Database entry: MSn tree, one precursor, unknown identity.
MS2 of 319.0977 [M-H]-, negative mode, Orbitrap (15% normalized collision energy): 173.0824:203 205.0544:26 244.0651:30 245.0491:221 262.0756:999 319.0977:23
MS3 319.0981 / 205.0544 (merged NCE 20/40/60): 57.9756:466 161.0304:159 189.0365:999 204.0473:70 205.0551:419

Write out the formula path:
C13H15N6O2S-, minus C4H6N2O2 gives C9H9N4S-
FORMULA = C13H16N6O2S
SMILES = CNC(=O)NC(=O)CSc1nnc(-c2ccc(C)cc2)n1N
